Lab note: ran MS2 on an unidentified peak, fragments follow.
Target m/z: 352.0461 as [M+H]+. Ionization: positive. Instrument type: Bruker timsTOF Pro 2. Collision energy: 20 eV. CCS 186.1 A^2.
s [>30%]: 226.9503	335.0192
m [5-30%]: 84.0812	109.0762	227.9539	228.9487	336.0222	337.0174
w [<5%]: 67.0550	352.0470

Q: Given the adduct [M+H]+, what is the neutral mass? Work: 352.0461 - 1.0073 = 351.0388 Da.
The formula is C15H15BrFN3O (+1.6 ppm, RDBE 9).
The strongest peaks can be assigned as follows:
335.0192 C15H13BrFN2O+, loss of ammonia (H3N)
109.0762 C6H9N2+, loss of C9H7BrFNO
84.0812 C5H10N+, loss of C10H6BrFN2O
Result: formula C15H15BrFN3O, SMILES NC1(c2noc(C=Cc3cc(Br)ccc3F)n2)CCCC1
